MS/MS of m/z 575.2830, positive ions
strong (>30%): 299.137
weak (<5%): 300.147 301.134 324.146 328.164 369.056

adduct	[2M+Na]+
neutral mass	276.1474
formula	C15H20N2O3
fragments	299.137 C15H20N2NaO3+
instrument	Bruker timsTOF Pro 2
collision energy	20 eV
ccs	250.4
